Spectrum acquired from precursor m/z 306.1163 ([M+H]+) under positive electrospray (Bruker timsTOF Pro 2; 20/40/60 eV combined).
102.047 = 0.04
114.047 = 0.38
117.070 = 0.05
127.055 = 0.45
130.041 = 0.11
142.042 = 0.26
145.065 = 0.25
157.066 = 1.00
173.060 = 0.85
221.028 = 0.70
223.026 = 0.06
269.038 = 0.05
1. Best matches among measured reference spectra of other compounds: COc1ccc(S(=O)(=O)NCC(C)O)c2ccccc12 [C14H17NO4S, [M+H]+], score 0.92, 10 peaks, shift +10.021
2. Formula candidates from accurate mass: C16H19NO3S (+1.5 ppm), C11H22F3NOS2 (-1.5 ppm), C9H22ClFN3O3P (+6.2 ppm), C9H19F3N3O3P (-8.5 ppm); 38 CHNOPSFCl formulas within 10 ppm
3. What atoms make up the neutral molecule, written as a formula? C16H19NO3S
4. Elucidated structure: C1CCC(NS(=O)(=O)c2ccc(OC)c3ccccc23)C1
